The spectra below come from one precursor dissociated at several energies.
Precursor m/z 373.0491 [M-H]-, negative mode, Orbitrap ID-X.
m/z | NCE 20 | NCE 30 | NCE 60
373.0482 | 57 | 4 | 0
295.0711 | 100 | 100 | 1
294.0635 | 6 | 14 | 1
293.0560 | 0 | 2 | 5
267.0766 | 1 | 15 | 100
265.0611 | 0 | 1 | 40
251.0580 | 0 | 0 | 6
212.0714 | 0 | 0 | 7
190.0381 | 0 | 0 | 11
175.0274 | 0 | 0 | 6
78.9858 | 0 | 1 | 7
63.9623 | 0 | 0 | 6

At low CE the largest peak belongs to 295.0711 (C16H11N2O4-); by high CE, 267.0766 (C15H11N2O3-) is largest.
Deduce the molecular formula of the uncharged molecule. C17H14N2O6S. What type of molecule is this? Benzopyrans / 1-benzopyrans. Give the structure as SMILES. CS(=O)(=O)Nc1cc2occ(NC=O)c(=O)c2cc1Oc1ccccc1. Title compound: Iguratimod.
